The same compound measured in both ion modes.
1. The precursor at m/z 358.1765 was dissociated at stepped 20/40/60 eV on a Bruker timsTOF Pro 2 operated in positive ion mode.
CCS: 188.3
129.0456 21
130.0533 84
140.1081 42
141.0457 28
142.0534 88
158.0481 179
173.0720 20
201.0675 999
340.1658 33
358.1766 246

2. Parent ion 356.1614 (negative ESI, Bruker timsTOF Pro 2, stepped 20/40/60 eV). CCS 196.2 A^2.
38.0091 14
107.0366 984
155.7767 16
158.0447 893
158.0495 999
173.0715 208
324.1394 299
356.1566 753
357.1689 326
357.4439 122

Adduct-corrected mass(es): 357.1692 from 358.1765 as [M+H]+; 357.1687 from 356.1614 as [M-H]-.
Write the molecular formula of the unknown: C19H23N3O4
Peak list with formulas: from the [M+H]+ precursor, 201.0675 C11H9N2O2+, 158.0481 C9H6N2O+, 142.0534 C9H6N2+, 140.1081 C8H14NO+, 130.0533 C8H6N2+
Deduced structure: COc1ccc(-n2ccc(C(=O)N3CCCCC3CCC(=O)O)n2)cc1
Which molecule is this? 3-{1-[1-(4-methoxyphenyl)-1H-pyrazole-3-carbonyl]piperidin-2-yl}propanoic acid
